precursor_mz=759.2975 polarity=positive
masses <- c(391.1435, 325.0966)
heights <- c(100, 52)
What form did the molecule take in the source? [2M+Na]+. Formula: C21H21FN2O3. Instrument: Bruker timsTOF Pro 2. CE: 40 eV. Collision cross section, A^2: 269.9.
